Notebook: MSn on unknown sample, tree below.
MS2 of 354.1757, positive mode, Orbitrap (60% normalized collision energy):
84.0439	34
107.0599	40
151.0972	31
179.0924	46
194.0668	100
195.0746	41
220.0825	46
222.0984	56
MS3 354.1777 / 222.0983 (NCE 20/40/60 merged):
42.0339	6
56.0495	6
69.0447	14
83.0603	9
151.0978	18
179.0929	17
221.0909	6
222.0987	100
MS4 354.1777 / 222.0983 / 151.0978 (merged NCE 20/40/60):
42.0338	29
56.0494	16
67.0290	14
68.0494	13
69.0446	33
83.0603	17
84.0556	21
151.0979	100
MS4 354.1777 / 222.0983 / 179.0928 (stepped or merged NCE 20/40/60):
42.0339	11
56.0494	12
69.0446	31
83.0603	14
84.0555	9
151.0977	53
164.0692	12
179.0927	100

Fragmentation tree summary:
C15H24N5O5+, minus C6H12O3 gives C9H12N5O2+, minus CHNO gives C8H11N4O+
Adduct	[M+H]+
Formula	C15H23N5O5
Smiles	C=CCOCC(O)Cn1c(NCC(C)O)nc2c1c(=O)[nH]c(=O)n2C
